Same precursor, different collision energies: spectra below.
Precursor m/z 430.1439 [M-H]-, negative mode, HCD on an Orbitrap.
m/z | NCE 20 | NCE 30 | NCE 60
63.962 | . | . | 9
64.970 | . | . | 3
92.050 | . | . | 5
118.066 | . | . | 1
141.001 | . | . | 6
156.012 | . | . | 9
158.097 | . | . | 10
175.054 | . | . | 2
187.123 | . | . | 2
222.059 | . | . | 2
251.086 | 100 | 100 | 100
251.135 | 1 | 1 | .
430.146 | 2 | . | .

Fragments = 251.086 C12H15N2O2S-
Formula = C21H25N3O5S
Smiles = COc1cc(NC(=O)N2CC3CC2CC3NS(=O)(=O)c2ccccc2)cc(OC)c1
